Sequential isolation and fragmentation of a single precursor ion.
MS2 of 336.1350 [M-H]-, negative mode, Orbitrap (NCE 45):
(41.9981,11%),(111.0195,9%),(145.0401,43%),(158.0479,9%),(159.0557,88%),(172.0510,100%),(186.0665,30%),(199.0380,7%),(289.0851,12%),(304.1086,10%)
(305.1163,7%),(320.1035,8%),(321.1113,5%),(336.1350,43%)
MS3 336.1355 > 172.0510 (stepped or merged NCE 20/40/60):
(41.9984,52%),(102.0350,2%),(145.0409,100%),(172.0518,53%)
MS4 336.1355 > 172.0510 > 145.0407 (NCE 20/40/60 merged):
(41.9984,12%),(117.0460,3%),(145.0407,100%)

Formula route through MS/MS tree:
C19H18N3O3- -(C10H12O2)-> C9H6N3O- -(CHN)-> C8H5N2O-
{"formula": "C19H19N3O3", "smiles": "c1ccc(C(=O)N(C)Cc2nc(=O)c3ccccc3[nH]2)cc1COC"}
